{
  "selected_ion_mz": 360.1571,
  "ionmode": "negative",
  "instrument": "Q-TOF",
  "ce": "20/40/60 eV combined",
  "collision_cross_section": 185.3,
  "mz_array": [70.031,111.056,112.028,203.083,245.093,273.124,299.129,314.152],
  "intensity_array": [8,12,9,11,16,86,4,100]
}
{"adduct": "[M+HCOO]-", "candidate_formulas": "C17H21N3O3 (+1.9 ppm), C11H22N7O2P (+5.2 ppm), C13H27ClFNO4 (-7.5 ppm), C12H27F2N3S2 (-8.1 ppm), C14H25N3O3S (-8.8 ppm); 34 CHNOPSFCl formulas within 10 ppm", "formula": "C17H21N3O3", "smiles": "C(=O)(Nc1c(C)noc1C)NC1(c2cccc(OC)c2)CCC1"}
